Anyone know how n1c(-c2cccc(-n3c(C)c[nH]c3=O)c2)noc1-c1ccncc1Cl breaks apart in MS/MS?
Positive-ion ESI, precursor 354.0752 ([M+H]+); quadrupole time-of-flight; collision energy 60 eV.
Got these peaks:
76.019:13 84.984:69 111.995:100 129.045:2 139.990:29 143.061:3 170.072:5
Ion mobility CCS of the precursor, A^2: 188.8
